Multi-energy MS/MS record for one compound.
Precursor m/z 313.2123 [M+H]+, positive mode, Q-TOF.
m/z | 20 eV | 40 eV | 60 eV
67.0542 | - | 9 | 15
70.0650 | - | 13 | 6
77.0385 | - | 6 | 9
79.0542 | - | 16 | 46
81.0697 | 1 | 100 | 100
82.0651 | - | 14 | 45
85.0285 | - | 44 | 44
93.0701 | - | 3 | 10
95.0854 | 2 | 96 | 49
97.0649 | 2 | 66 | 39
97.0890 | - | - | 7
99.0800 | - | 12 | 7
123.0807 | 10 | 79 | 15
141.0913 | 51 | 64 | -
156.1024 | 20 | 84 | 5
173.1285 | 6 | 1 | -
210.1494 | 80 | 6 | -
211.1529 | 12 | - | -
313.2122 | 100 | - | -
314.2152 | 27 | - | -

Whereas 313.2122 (C16H29N2O4+) is the most intense fragment under gentle conditions, 81.0697 (C6H9+) prevails under harsh ones.
1. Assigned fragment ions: 210.1494 C12H20NO2+; 156.1024 C8H14NO2+; 141.0913 C8H13O2+; 123.0807 C8H11O+; 99.0800 C6H11O+; 97.0649 C6H9O+; 95.0854 C7H11+; 93.0701 C7H9+
2. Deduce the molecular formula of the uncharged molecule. C16H28N2O4
3. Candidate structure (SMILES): CCN(CC(=O)O)C1CC(NC(=O)CCC2CCCCO2)C1
